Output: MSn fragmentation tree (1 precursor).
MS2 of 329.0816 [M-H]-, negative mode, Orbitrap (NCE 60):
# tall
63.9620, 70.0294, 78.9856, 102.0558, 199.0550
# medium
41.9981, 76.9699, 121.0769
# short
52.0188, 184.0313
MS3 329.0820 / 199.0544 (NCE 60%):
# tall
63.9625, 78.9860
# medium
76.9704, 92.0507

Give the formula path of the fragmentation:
C13H17N2O6S-, minus C5H6O4 gives C8H11N2O2S-
Q: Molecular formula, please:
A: C13H18N2O6S
Q: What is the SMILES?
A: COC(C)(C(=O)O)C(=O)NCc1ccccc1NS(C)(=O)=O
